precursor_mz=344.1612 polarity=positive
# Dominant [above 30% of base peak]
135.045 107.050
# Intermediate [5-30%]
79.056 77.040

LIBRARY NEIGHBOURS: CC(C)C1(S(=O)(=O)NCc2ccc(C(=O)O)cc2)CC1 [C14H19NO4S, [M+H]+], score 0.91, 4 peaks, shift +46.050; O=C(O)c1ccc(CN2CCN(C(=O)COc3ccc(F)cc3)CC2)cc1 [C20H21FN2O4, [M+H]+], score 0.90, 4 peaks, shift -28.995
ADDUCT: [M+H]+
FORMULA: C18H21N3O4
FRAGMENTS: 135.045 C8H7O2+; 107.050 C7H7O+; 79.056 C6H7+; 77.040 C6H5+
RDBE: 10
SMILES: CC1OCCN(C(=O)c2ccoc2C2CC2)C1c1nc(C2CC2)no1
INSTRUMENT: Bruker timsTOF Pro 2
COLLISION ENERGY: 20/40/60 eV combined
CCS: 180.9
